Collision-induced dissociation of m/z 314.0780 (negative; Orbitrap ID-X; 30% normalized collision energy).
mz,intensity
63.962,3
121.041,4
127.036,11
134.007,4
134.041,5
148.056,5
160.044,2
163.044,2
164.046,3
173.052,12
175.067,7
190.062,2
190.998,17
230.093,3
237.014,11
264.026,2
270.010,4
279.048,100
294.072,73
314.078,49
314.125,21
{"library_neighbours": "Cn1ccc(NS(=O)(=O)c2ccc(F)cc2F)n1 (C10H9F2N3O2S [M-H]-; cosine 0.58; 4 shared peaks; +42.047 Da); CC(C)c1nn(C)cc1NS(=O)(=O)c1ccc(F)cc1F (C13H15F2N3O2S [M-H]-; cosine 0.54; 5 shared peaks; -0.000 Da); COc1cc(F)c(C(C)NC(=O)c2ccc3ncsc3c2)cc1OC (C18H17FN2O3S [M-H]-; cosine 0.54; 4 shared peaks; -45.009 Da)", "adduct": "[M-H]-", "formula": "C13H15F2N3O2S", "fragments": "294.072 C13H13FN3O2S-; 279.048 C12H10FN3O2S-; 190.998 C7H5F2O2S-", "groups": "sulfonamide; benzene ring; pyrazole; aryl fluoride", "smiles": "C(C)c1nn(C)cc1NS(=O)(=O)c1cc(C)c(F)cc1F"}
